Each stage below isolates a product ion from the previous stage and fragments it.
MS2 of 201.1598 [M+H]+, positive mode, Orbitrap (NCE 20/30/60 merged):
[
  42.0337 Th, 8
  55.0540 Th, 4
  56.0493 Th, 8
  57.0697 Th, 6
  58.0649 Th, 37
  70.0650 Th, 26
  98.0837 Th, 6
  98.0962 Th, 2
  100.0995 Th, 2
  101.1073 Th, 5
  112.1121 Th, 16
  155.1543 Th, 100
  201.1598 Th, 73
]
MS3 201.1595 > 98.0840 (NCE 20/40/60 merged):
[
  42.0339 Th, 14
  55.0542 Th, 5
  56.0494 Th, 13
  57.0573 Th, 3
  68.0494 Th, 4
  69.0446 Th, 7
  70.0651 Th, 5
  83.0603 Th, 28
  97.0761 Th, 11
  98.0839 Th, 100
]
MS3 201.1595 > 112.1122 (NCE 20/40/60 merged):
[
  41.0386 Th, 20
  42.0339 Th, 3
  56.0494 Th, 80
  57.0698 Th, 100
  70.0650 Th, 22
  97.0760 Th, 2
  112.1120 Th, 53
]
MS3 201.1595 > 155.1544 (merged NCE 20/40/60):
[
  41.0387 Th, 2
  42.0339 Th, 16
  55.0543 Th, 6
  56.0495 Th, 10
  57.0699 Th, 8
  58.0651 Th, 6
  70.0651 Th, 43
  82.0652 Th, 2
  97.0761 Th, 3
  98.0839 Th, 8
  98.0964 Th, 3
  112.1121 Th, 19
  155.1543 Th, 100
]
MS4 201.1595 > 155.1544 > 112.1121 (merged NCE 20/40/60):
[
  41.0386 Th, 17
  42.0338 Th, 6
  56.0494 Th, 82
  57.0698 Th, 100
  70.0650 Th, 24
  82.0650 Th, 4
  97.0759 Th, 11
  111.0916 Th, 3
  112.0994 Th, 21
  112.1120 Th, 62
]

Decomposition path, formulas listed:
C10H21N2O2+ -(C5H11O2)-> C5H10N2+
C10H21N2O2+ -(C3H7NO2)-> C7H14N+
C10H21N2O2+ -(CH2O2)-> C9H19N2+ -(C2H5N)-> C7H14N+
Q: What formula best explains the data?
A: C10H20N2O2
Q: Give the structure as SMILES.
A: CC(C)C(C(=O)O)N1CCN(C)CC1
